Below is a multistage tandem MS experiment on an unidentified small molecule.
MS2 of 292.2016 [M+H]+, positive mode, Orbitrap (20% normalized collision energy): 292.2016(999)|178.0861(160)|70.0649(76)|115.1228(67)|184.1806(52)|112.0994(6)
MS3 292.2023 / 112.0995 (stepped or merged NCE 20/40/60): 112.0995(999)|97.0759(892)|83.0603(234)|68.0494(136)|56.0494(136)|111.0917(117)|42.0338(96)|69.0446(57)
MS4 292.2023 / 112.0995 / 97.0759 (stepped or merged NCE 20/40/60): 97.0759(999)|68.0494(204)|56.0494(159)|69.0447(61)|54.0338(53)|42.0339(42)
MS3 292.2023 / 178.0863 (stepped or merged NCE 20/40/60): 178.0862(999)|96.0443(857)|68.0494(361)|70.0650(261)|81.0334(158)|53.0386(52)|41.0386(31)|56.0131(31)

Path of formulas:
C16H26N3O2+, minus C10H14NO2 gives C6H12N2+, minus CH3 gives C5H9N2+
C16H26N3O2+, minus C6H14N2 gives C10H12NO2+
1. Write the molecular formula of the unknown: C16H25N3O2
2. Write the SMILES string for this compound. CCN1CCN(C2CCN(C(=O)Cc3ccco3)C2)CC1
